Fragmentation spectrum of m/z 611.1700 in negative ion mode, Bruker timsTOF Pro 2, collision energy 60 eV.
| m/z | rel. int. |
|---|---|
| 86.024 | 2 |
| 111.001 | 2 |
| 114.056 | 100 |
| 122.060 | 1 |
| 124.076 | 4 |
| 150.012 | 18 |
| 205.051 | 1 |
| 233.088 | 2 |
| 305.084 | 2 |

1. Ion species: [2M-H]-
2. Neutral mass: 306.0884
3. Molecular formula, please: C14H15ClN4O2
4. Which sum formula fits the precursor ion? C28H29Cl2N8O4-
5. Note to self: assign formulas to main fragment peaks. 114.056 C5H8NO2-
6. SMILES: O=C(O)C1CCCN1Cc1cn(-c2ccc(Cl)cc2)nn1
